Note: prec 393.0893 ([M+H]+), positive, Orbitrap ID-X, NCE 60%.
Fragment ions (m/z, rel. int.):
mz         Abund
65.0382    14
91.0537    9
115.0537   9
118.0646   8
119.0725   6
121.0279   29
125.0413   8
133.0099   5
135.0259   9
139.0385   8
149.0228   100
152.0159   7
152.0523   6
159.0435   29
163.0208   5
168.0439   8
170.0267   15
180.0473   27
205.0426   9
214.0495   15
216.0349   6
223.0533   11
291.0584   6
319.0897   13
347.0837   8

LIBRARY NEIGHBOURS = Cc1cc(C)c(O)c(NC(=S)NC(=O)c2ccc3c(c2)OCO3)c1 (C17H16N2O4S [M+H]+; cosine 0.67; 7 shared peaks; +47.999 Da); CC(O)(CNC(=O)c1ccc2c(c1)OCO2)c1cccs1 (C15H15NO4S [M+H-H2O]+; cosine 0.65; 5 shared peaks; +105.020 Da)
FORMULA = C21H16N2O4S
PRECURSOR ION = C21H17N2O4S+
RDBE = 15
SMILES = O=C(O)c1cccc(-c2ccc(-c3nc4sc5c(c4c(=O)[nH]3)CCCC5)o2)c1
